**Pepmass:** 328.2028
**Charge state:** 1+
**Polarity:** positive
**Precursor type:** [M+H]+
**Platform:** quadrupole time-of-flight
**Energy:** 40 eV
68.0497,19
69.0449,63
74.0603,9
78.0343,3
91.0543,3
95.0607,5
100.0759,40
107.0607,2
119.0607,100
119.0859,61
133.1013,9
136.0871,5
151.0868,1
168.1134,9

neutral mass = 327.1947
precursor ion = C19H26N3O2+
formula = C19H25N3O2
rdbe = 9
groups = amide, methoxy, benzene ring, pyrrolidine, imidazole
smiles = COC1CC(c2ncc[nH]2)N(C(=O)CCc2ccc(C)cc2C)C1
